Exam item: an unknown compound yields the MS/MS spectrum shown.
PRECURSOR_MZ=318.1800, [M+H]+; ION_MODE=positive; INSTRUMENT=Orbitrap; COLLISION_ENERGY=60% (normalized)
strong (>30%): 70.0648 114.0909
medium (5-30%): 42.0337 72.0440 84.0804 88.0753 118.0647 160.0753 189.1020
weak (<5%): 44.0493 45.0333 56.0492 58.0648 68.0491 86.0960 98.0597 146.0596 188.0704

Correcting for [M+H]+, the parent compound comes out at 318.1800 - 1.0073 = 317.1727 Da.
We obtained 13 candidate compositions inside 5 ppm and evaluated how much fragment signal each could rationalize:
C10H20FN9O2 +1.0 ppm, 96%
C17H23N3O3 -3.8 ppm, 100%
C13H19N9O +4.6 ppm, 98%
Assigning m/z 188.0704 as C11H10NO2+ works for C17H23N3O3; the same peak has no subformula in C13H19N9O.
Record: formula C17H23N3O3; mass accuracy -3.8 ppm; RDBE 8; chosen by fragment support.
The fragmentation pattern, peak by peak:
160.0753 C10H10NO+, loss of C7H14N2O2
114.0909 C6H12NO+, loss of C11H12N2O2
84.0804 C5H10N+, loss of C12H14N2O3
72.0440 C3H6NO+, loss of C14H18N2O2
70.0648 C4H8N+, loss of C13H16N2O3; pyrrolinium (proline/pyrrolidine immonium)
Fragment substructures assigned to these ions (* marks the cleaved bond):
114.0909 *CCN1CCOCC1
The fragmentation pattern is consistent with Cc1ccc(N2C(=O)CC(NCCN3CCOCC3)C2=O)cc1, formula C17H23N3O3.
